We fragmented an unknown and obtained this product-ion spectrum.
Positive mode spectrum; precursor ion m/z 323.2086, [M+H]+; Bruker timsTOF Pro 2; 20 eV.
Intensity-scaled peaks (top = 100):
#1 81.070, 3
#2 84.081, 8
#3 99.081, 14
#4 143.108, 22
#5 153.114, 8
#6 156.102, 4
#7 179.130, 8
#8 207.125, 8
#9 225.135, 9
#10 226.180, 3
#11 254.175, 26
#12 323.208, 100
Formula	C16H26N4O3
Groups	amide, piperidine
Smiles	n1cncn1C1CCCN(C(=O)C(C)OCC2CCCCO2)C1
